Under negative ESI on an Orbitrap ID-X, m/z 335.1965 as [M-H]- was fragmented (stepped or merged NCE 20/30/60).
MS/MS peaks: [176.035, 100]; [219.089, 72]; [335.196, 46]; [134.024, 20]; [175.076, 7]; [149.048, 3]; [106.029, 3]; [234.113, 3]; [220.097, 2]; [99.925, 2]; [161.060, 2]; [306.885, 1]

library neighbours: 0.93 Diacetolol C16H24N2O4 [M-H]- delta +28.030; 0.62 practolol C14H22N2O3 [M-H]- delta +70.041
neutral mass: 336.2049
formula: C18H28N2O4
rdbe: 6
class: Carbonyl compounds
smiles: C(C)(C)NCC(O)COc1ccc(NC(=O)CCC)cc1C(C)=O
name: acebutolol
